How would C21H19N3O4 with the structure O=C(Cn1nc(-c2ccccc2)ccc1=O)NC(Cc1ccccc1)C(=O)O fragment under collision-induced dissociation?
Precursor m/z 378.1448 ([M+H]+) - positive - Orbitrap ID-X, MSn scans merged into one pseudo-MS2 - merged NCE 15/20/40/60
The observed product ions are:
|Mass|I(rel)|annotation|
|:-:|:-:|:-:|
|77.0385|0.074|C6H5+|
|106.0650|0.043||
|128.0620|0.098||
|129.0572|0.068|C9H7N+|
|130.0650|0.174|C9H8N+|
|140.0494|0.046|C10H6N+|
|142.0650|0.038|C10H8N+|
|157.0648|0.045||
|157.0758|0.238|C10H9N2+|
|158.0599|0.043|C10H8NO+|
|185.0708|1.000|C11H9N2O+|
|213.0659|0.655|C12H9N2O2+|
